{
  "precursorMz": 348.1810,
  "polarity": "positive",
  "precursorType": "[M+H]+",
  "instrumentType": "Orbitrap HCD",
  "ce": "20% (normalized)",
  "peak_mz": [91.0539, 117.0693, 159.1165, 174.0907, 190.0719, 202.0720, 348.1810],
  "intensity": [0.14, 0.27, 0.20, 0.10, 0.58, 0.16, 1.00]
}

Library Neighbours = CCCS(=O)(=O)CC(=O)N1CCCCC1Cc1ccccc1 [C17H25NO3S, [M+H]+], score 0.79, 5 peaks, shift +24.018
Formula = C20H21N5O
Fragments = 202.0720 C9H8N5O+, 190.0719 C8H8N5O+, 174.0907 C11H12NO+, 159.1165 C12H15+, 117.0693 C9H9+, 91.0539 C7H7+
Groups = amide, benzene ring, pyridine, piperidine
Smiles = CC1CCC(c2ccccc2)N(C(=O)c2cccc(-n3cncn3)n2)C1
